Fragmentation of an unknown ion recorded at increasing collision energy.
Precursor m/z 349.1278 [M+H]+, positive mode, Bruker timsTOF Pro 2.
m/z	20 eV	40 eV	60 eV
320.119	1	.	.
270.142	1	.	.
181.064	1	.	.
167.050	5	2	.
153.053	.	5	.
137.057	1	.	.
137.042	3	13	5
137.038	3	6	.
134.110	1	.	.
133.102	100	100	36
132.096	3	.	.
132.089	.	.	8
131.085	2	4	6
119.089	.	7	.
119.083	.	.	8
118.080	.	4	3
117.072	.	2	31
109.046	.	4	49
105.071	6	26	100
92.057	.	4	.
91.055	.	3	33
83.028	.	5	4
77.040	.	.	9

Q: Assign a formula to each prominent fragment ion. 137.042 C8H9S+; 109.046 C7H6F+
Neutral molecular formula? C19H21FO3S
Inferred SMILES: CC(C)c1ccc(CS(=O)Cc2cc(F)cc3c2OCOC3)cc1
